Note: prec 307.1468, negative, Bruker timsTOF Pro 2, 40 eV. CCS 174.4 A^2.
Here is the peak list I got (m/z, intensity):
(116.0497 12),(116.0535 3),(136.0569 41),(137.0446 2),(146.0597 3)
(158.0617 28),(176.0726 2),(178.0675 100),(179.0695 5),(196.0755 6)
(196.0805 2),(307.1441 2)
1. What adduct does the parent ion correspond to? [M+CH3COO]-
2. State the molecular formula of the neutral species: C14H17FN2O
3. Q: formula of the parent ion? C16H20FN2O3-
4. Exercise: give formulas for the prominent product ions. 196.0755 C13H10NO-; 178.0675 C10H9FNO-; 136.0569 C8H7FN-; 116.0497 C8H6N-
5. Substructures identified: amide, secondary amine, benzene ring, pyrrolidine, aryl fluoride
6. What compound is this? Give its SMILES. O=C(C1CCCN1)N1CCc2cc(F)ccc2C1
